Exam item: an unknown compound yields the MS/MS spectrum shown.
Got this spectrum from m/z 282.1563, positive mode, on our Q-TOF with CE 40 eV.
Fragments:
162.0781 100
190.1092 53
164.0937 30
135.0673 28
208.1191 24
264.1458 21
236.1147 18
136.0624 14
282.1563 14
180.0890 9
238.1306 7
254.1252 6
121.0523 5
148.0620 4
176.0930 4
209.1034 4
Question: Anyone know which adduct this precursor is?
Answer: [M+H]+
Question: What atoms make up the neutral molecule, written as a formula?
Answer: C12H19N5O3
Question: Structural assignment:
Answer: CCN(CCO)c1ncnc2c1ncn2CC(O)CO
